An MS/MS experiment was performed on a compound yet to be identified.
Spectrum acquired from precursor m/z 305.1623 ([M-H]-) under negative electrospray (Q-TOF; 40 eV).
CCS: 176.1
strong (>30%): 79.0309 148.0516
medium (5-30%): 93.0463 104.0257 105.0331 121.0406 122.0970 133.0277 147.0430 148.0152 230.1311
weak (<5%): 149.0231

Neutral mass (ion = [M-H]-): 305.1623 + 1.0073 = 306.1696 Da.
We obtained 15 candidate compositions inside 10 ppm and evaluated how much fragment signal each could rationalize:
C15H22N4O3 +1.3 ppm, 100%
C13H27N2O4P -4.1 ppm, 83%
C13H19FN8 -6.8 ppm, 90%
Second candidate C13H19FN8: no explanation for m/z 148.0152. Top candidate C15H22N4O3: C6H2N3O2-.
Best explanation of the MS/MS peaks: C15H22N4O3 (+1.3 ppm, RDBE 7).
Which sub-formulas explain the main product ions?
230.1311 C13H16N3O-, loss of C2H5NO2
148.0516 C7H6N3O-, loss of C8H15NO2
148.0152 C6H2N3O2-, loss of C9H19NO
122.0970 C8H12N-, loss of C7H9N3O3
104.0257 C5H2N3-, loss of C10H19NO3
93.0463 C5H5N2-, loss of C10H16N2O3
79.0309 C4H3N2-, loss of C11H18N2O3
Fragment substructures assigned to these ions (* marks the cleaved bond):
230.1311 *c1nccnc1C(=O)NC1CC(*)C1(CC)CC
148.0152 *C(=O)c1nccnc1C(N)=O
122.0970 *NC1CC(*)C1(CC)CC
79.0309 *c1nccnc1*
The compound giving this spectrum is N2-(2,2-diethyl-3-methoxycyclobutyl)pyrazine-2,3-dicarboxamide, C15H22N4O3, SMILES CCC1(CC)C(NC(=O)c2nccnc2C(N)=O)CC1OC.
